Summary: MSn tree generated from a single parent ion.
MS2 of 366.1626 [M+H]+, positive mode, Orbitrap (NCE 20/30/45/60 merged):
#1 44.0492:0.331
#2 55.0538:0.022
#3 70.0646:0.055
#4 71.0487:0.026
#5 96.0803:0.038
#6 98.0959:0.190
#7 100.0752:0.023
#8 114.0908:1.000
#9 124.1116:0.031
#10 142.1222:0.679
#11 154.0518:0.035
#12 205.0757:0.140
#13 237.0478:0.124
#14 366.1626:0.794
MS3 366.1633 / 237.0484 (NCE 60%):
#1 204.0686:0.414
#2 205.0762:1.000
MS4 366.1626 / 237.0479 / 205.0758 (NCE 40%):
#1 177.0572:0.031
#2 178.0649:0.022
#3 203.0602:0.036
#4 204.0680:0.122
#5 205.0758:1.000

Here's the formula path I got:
C21H24N3OS+, minus C7H15NO gives C14H9N2S+, minus S gives C14H9N2+
1. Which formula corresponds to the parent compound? C21H23N3OS
2. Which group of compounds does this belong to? Organoheterocyclic compounds > Benzothiazines > Phenothiazines
3. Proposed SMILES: N#Cc1ccc2c(c1)N(CCCN1CCC(O)CC1)c1ccccc1S2
4. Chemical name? periciazine
